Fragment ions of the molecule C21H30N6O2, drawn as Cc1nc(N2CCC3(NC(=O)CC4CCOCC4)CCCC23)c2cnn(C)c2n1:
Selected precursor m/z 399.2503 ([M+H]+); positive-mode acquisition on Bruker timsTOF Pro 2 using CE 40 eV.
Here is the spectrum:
strong (>30%): 164.0939 176.0936 256.1565 273.1829 399.2514
medium (5-30%): 274.1733
CCS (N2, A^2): 199.1
